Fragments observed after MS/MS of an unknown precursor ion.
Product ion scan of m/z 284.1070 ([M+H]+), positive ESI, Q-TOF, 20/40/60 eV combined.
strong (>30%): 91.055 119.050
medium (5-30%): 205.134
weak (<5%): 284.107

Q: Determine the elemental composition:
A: C12H17N3O3S
Q: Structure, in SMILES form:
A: Cc1cccc(C(=O)N2CCN(S(N)(=O)=O)CC2)c1
Q: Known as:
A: 4-(3-methylbenzoyl)piperazine-1-sulfonamide
